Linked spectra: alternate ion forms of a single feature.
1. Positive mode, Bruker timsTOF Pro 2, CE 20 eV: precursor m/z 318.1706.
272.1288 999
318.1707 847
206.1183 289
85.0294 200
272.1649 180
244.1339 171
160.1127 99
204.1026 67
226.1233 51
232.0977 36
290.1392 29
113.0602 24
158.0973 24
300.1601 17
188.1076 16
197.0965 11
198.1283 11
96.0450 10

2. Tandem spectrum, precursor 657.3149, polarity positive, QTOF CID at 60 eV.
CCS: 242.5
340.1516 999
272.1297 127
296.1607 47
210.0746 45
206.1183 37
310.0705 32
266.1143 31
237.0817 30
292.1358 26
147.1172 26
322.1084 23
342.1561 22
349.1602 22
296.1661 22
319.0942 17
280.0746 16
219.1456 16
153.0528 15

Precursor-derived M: 317.1633 from 318.1706 as [M+H]+; 317.1628 from 657.3149 as [2M+Na]+.
Deduce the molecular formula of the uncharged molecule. C18H23NO4. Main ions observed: from the [2M+Na]+ precursor, 340.1516 C18H23NNaO4+; 296.1607 C17H23NNaO2+; 272.1297 C16H18NO3+; 266.1143 C15H17NNaO2+; 206.1183 C12H16NO2+. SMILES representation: C1(OCC)CC1C(=O)N1CCC(C(=O)O)(c2ccccc2)CC1.
